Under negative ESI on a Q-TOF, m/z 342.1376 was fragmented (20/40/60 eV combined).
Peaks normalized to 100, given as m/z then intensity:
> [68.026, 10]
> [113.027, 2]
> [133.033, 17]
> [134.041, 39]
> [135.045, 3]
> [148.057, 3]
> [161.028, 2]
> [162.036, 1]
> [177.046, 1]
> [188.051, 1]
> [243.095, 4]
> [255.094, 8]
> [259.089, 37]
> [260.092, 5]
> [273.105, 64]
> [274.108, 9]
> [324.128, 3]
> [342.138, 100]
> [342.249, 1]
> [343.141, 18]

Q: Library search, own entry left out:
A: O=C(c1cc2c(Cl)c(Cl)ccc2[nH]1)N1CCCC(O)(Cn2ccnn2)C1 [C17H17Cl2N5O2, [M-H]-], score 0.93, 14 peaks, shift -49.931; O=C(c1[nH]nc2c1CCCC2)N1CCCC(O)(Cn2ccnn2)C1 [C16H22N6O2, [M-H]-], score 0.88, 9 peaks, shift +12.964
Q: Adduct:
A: [M-H]-
Q: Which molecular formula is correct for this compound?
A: C17H18FN5O2
Q: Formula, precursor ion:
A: C17H17FN5O2-
Q: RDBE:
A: 11
Q: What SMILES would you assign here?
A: c1cc(F)cc2cc(C(=O)N3CCCC(O)(Cn4ccnn4)C3)[nH]c12
